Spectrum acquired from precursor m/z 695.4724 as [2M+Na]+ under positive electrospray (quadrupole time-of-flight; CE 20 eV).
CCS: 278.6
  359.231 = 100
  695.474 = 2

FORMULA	C19H32N2O3
